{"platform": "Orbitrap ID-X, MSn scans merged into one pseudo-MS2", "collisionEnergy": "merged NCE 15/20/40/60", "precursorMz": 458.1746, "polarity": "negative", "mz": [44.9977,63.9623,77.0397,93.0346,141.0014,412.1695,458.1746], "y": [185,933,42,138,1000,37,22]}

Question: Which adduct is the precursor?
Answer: [M+HCOO]-
Question: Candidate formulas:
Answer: C17H27F4N3O2S (+0.9 ppm), C15H24FN9O2S (+1.5 ppm), C22H27N3O3S (-2.2 ppm), C15H33ClN5O2PS (-4.1 ppm); 61 CHNOPSFCl formulas within 5 ppm
Question: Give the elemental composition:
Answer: C22H27N3O3S
Question: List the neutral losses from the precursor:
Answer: CH2O2 (formic acid from the adduct) to 412.1695
Question: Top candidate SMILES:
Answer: O=C(Nc1ccc2c(c1)CCCN2S(=O)(=O)c1ccccc1)NC1CCCCC1
